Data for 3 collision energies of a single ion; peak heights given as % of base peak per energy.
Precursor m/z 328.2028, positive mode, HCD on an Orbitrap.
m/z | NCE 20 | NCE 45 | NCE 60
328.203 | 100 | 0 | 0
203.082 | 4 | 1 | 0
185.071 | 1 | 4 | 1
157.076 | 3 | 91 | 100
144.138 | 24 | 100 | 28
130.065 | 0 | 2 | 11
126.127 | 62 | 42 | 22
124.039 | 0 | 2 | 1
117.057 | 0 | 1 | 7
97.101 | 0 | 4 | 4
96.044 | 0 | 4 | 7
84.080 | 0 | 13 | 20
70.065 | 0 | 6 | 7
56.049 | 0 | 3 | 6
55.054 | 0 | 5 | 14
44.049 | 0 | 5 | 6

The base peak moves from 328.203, C19H26N3O2+, at the lowest energy to 157.076, C10H9N2+, at the highest.
Adduct	[M+H]+
Fragments	157.076 C10H9N2+; 144.138 C8H18NO+; 130.065 C9H8N+; 126.127 C8H16N+; 84.080 C5H10N+; 55.054 C4H7+
Formula	C19H25N3O2
Smiles	CCC1(CO)CCN(C(=O)Cc2ccn(-c3ccccc3)n2)CC1
